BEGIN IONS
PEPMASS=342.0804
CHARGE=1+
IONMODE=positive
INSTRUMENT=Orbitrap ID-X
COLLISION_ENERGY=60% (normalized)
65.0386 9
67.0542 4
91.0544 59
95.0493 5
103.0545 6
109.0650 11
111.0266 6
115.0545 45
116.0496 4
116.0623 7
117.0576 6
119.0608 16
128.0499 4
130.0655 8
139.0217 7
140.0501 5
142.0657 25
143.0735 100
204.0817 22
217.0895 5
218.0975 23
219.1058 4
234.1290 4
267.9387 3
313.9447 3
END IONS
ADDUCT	[M+H]+
NEUTRAL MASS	341.0722
PRECURSOR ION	C18H16NO4S+
FORMULA	C18H15NO4S
SMILES	C#CC1(C)OC(=O)N(S(=O)(=O)c2ccc(C)cc2)c2ccccc21
